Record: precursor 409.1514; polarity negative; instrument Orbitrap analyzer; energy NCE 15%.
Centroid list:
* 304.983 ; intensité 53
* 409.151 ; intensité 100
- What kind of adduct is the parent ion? [M+Cl]-
- What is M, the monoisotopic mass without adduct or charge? 374.1817
- Precursor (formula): C18H25ClF3N2O3-
- What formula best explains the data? C18H25F3N2O3
- Compute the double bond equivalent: 6
- What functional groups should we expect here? urea; benzene ring; trifluoromethyl
- Inferred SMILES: O1CCC(CC(C)NC(=O)NCc2ccc(COCC(F)(F)F)cc2)C1
